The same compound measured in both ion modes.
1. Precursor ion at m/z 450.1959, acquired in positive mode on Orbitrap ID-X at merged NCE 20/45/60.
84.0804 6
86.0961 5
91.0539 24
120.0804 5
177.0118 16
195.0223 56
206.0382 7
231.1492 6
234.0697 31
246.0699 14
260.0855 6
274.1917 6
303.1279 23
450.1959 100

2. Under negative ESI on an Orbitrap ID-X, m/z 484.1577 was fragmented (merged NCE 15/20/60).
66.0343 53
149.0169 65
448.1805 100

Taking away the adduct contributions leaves 449.1886 from 450.1959 as [M+H]+; 449.1883 from 484.1577 as [M+Cl]-.
1. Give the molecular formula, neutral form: C24H27N5O2S
2. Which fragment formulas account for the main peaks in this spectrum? from the [M+H]+ precursor, 303.1279 C15H19N4OS+, 246.0699 C12H12N3OS+, 234.0697 C11H12N3OS+, 177.0118 C8H5N2OS+, 91.0539 C7H7+
3. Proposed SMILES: O=C(c1cc(-c2cccs2)[nH]n1)N1CCCN(C2CCN(Cc3ccccc3)C2=O)CC1
4. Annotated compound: 1-BENZYL-3-{4-[3-(THIOPHEN-2-YL)-1H-PYRAZOLE-5-CARBONYL]-1,4-DIAZEPAN-1-YL}PYRROLIDIN-2-ONE
